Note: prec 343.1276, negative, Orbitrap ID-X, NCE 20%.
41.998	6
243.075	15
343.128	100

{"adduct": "[M-H]-", "formula": "C16H19F3N2O3", "fragments": "243.075 C11H10F3N2O-; 41.998 CNO-", "smiles": "CC(C)(C)OC(=O)N1CC(C(=O)Nc2cccc(C(F)(F)F)c2)C1"}
